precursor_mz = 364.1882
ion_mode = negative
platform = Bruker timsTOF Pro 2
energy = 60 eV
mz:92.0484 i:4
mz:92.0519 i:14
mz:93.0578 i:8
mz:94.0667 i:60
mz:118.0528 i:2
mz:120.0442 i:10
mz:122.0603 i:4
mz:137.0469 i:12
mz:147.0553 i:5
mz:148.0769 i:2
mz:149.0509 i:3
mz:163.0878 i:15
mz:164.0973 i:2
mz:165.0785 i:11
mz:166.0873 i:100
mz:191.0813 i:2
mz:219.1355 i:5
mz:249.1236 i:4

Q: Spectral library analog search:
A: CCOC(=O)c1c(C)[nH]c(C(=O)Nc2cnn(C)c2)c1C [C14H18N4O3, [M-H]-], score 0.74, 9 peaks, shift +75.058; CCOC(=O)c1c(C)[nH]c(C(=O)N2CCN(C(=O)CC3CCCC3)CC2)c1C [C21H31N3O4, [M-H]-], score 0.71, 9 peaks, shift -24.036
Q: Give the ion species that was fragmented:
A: [M-H]-
Q: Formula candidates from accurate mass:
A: C18H27N3O5 (+1.1 ppm), C21H26F3NO (-3.2 ppm), C17H32ClNO5 (-3.9 ppm), C11H24FN9O4 (+5.3 ppm); 44 CHNOPSFCl formulas within 10 ppm
Q: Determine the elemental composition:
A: C18H27N3O5
Q: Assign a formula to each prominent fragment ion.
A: 249.1236 C13H17N2O3-, 166.0873 C9H12NO2-, 163.0878 C9H11N2O-, 147.0553 C8H7N2O-, 122.0603 C7H8NO-, 120.0442 C7H6NO-, 94.0667 C6H8N-, 92.0519 C6H6N-
Q: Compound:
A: ethyl 4-[4-(ethoxycarbonyl)-3,5-dimethyl-1H-pyrrole-2-carbonyl]-1,4-diazepane-1-carboxylate
Q: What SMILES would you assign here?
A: CCOC(=O)c1c(C)[nH]c(C(=O)N2CCCN(C(=O)OCC)CC2)c1C
